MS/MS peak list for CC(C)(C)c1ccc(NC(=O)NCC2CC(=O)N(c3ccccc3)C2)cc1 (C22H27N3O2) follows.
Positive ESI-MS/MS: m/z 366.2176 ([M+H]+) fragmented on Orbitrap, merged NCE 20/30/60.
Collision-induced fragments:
mz: [191.118, 217.097, 150.128, 98.060, 174.091, 366.218, 94.065, 106.065, 55.054, 57.070, 144.080, 55.018]
intensity: [1.00, 0.44, 0.40, 0.30, 0.22, 0.21, 0.14, 0.08, 0.08, 0.05, 0.04, 0.04]
